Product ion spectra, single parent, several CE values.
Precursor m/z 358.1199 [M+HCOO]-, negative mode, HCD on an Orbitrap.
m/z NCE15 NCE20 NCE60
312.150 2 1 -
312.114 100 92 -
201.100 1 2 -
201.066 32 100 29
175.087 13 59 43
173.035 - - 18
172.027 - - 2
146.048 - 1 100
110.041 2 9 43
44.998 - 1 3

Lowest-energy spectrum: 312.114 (C17H15FN3O2-) on top. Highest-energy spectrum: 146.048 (C8H6N2O-) on top.
FRAGMENTS	312.114 C17H15FN3O2-, 201.066 C11H9N2O2-, 175.087 C10H11N2O-, 173.035 C9H5N2O2-, 146.048 C8H6N2O-, 110.041 C6H5FN-
FORMULA	C17H16FN3O2
SMILES	C1(=O)Cc2cc(NC(=O)Nc3ccc(F)cc3)ccc2N1CC
